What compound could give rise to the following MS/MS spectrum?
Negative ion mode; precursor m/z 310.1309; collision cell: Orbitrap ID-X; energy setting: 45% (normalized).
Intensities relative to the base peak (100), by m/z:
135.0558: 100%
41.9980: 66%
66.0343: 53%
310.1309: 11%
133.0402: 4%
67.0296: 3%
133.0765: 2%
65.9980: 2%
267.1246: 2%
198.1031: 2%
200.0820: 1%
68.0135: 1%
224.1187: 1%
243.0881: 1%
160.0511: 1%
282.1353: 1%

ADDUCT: [M-H]-
FORMULA: C16H17N5O2
SMILES: O=C(Nc1cnc(CC2CC2)nc1)c1cc(=O)[nH]c(C2CC2)n1
